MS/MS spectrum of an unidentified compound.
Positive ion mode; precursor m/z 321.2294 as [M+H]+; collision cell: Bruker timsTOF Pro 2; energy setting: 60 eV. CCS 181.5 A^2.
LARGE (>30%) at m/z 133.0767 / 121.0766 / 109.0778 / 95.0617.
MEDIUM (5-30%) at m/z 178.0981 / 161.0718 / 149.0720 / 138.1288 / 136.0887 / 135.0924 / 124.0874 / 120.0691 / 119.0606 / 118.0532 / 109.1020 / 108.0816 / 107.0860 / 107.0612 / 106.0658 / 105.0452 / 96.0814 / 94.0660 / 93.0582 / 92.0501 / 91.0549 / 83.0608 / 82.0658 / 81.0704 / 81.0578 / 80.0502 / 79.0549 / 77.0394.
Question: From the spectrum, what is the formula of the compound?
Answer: C17H28N4O2
Question: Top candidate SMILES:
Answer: CC1CCC(O)(CN2CC(C(N)=O)C(c3cnn(C)c3)C2)CC1
